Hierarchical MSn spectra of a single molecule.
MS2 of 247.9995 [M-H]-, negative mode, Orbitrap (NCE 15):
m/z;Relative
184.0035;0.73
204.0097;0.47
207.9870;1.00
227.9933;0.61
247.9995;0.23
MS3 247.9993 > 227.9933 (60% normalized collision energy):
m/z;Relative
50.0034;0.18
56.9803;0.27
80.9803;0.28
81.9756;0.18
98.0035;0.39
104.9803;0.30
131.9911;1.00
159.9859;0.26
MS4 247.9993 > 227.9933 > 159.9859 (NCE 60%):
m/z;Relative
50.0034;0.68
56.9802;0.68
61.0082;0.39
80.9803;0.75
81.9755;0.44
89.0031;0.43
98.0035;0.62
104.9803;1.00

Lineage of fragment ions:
C9H5F3NO2S- -(FH)-> C9H4F2NO2S- -(CH2F2O)-> C8H2NOS-
Provide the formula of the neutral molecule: C9H6F3NO2S. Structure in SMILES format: O=C(O)c1cc2sccc2n1CC(F)(F)F. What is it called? 4-(2,2,2-trifluoroethyl)-4H-thieno[3,2-b]pyrrole-5-carboxylic acid.
